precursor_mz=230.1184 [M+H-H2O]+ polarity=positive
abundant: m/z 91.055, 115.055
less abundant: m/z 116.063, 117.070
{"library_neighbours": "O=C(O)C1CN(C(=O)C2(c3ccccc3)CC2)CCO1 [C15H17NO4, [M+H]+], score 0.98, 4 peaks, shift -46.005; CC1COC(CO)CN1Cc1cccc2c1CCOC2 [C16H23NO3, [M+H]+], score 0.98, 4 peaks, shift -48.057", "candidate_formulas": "C11H18FNO4 (-1.2 ppm), C14H17NO3 (+3.4 ppm), C12H19F2NS (+4.3 ppm), C12H14FN5 (-6.6 ppm), C7H14FN7O2 (+9.7 ppm); 9 CHNOPSFCl formulas within 10 ppm", "formula": "C14H17NO3", "smiles": "CC(CNC(=O)c1cccc2c1CCC2)C(=O)O", "instrument": "Bruker timsTOF Pro 2", "collision_energy": "60 eV", "ccs": "152.6"}
